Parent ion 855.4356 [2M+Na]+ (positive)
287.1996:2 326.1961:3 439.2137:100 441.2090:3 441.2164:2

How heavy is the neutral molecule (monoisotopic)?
416.2246
Assigned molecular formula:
C22H32N4O2S
Fragment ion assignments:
439.2137 C22H32N4NaO2S+
Instrument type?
Bruker timsTOF Pro 2
Which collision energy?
40 eV
CCS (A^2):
289.0
